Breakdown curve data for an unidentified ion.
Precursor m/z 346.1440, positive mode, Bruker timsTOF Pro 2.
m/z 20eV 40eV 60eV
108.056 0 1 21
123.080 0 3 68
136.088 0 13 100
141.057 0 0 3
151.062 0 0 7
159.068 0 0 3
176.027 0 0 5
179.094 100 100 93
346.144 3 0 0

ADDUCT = [M+H]+
FRAGMENTS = 136.088 C7H10N3+, 108.056 C5H6N3+
FORMULA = C17H20ClN5O
SMILES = O=C(NCCc1nnc2n1CCC2)N1CCc2ccc(Cl)cc2C1
